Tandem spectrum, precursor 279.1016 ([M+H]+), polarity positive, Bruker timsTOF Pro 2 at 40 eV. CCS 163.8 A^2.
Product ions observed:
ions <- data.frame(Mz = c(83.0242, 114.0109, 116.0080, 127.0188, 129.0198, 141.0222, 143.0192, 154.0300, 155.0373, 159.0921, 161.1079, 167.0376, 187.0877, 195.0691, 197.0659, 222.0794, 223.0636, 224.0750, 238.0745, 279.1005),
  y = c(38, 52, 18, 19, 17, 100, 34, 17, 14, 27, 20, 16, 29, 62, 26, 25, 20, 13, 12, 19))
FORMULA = C13H15ClN4O
GROUPS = pyridine, piperidine, aryl chloride
SMILES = Cc1noc(C2CCN(c3ccncc3Cl)CC2)n1
